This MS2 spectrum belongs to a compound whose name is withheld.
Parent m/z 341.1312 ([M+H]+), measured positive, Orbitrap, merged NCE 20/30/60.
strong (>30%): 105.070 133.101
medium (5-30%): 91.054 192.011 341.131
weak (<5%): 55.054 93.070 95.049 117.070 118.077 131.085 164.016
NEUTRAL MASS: 340.1245
PRECURSOR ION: C19H21N2O2S+
FRAGMENTS: 192.011 C9H6NO2S+; 164.016 C8H6NOS+; 133.101 C10H13+; 105.070 C8H9+; 91.054 C7H7+
DIAGNOSTIC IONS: 91.054 = benzyl/tropylium
FORMULA: C19H20N2O2S
RDBE: 11
GROUPS: amide; thioether; benzene ring
SMILES: CC(C)c1ccc(CNC(=O)CSc2nc3ccccc3o2)cc1
